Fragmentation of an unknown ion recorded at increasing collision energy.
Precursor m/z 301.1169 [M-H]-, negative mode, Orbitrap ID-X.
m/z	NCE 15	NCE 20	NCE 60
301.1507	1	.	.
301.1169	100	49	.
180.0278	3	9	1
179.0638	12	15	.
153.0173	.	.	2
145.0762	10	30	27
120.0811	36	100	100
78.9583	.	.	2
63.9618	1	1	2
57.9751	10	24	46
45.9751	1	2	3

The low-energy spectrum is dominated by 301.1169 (C17H18FN2S-), the high-energy spectrum by 120.0811 (C8H10N-).
- So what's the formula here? C17H19FN2S
- Molecular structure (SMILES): Cc1ccc(C)c(NC(=S)NCCc2ccc(F)cc2)c1
